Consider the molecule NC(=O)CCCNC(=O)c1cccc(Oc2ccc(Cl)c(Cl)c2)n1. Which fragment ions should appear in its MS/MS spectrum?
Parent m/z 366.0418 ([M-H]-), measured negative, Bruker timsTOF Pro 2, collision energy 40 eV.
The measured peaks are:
>30%: 94.030 [C5H4NO-] 237.983 [C11H6Cl2NO-]
5-30%: 160.955 [C6H3Cl2O-] 205.063 222.086 [C10H12N3O3-]
<5%: 82.040 174.010
Collision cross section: 186.3
